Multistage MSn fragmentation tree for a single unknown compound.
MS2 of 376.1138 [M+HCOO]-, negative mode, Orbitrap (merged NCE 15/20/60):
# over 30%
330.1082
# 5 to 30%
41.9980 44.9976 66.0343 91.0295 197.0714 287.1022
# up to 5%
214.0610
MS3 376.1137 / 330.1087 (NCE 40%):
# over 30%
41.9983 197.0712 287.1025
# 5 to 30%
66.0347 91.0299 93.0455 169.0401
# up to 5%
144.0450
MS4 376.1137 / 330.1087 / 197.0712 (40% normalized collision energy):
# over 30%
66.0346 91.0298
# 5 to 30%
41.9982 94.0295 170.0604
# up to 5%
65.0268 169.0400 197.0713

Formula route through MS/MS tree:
C17H18N3O7-, minus CH2O2 gives C16H16N3O5-
1. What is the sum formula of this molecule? C16H17N3O5
2. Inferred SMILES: O=C(Nc1ccn(C2CC(O)C(CO)O2)c(=O)n1)c1ccccc1
3. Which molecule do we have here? N4-Benzoyl-2'-deoxycytidine
